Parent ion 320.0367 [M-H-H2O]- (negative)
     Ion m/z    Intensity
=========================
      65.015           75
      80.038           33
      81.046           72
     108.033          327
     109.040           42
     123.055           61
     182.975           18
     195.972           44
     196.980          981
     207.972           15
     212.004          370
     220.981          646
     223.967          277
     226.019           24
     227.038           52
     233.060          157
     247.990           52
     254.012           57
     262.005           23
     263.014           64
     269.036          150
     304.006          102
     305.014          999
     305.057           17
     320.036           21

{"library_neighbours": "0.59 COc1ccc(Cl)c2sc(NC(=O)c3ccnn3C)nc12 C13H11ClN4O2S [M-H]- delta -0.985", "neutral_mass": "339.0541", "formula": "C15H15Cl2N3O2", "neutral_losses": "CH3 (a methyl radical) to 305.014", "smiles": "Cc1cc(C(=O)N(C)C2c3cc(Cl)cc(Cl)c3CC2O)[nH]n1", "instrument": "Bruker timsTOF Pro 2", "collision_energy": "40 eV", "ccs": "170.6"}
